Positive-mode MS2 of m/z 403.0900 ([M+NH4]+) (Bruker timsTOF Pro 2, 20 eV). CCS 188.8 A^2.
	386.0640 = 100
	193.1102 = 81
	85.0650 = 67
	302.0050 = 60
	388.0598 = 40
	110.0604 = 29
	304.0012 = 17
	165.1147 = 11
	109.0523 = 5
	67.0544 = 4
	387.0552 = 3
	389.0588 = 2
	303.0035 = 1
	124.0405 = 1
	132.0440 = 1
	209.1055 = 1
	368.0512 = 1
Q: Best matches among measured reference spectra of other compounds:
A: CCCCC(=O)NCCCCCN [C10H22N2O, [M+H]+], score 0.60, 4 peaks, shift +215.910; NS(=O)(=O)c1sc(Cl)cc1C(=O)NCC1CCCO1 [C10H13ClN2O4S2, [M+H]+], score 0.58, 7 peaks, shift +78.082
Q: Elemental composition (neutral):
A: C17H17ClFNO4S
Q: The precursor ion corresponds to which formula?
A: C17H21ClFN2O4S+
Q: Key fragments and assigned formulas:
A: 386.0640 C17H18ClFNO4S+; 302.0050 C12H10ClFNO3S+; 110.0604 C6H8NO+; 85.0650 C5H9O+; 67.0544 C5H7+
Q: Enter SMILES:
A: O=S(=O)(Nc1cccc(OCC2CCCO2)c1)c1ccc(Cl)cc1F
Q: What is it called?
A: 4-chloro-2-fluoro-N-{3-[(oxolan-2-yl)methoxy]phenyl}benzene-1-sulfonamide
